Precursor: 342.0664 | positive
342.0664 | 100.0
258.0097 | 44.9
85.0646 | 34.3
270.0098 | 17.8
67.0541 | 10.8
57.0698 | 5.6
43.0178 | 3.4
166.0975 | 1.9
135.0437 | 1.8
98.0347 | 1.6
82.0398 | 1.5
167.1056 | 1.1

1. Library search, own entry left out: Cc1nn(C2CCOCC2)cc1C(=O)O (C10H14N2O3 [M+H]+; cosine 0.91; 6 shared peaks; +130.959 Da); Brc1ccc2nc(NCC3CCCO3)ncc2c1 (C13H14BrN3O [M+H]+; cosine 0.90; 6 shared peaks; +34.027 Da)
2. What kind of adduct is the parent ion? [M+H]+
3. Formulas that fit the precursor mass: C12H12FN5O4S (-0.8 ppm), C11H20Cl2F3NOS (-1.0 ppm), C14H16ClN3O3S (-2.8 ppm), C12H10ClF2N7O (-3.6 ppm), C12H15ClF3N3OS (+4.3 ppm); 54 CHNOPSFCl formulas within 5 ppm
4. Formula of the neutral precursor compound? C14H16ClN3O3S
5. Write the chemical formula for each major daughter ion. 270.0098 C10H9ClN3O2S+; 258.0097 C9H9ClN3O2S+; 85.0646 C5H9O+
6. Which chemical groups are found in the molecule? sulfonamide, benzene ring, pyrazole, aryl chloride
7. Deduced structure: N(c1cnn(C2CCOCC2)c1)S(=O)(=O)c1cccc(Cl)c1
8. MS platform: Orbitrap ID-X
9. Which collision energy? 20% (normalized)
